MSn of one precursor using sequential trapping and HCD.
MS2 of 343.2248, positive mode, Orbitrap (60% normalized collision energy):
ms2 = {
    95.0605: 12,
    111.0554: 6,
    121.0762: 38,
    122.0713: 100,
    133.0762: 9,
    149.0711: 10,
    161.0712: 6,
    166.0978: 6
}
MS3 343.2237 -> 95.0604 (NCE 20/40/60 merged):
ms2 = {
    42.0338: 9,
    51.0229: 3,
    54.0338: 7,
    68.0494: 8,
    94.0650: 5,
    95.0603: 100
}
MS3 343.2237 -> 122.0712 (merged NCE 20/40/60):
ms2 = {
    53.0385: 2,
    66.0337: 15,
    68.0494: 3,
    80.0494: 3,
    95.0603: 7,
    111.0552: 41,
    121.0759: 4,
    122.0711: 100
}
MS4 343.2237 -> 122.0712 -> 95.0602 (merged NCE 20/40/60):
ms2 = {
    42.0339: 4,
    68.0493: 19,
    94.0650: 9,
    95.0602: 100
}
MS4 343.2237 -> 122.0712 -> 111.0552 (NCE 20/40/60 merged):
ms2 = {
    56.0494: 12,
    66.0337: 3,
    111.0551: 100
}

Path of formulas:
C18H27N6O+ -(C13H20N4O)-> C5H7N2+
C18H27N6O+ -(C12H19N3O)-> C6H8N3+ -(CHN)-> C5H7N2+
Which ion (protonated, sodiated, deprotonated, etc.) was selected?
[M+H]+
What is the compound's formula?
C18H26N6O
Predicted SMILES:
Cc1cnc(NCC2CC(=O)N(C(C)(C)C)C2c2cnn(C)c2)nc1
